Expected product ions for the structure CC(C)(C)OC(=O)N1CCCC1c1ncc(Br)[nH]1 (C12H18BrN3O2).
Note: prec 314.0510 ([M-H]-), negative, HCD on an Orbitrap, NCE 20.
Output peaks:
Strong (30-100%): 213.998, 314.050
Medium (5-30%): 239.977
Weak (0-5%): 41.998
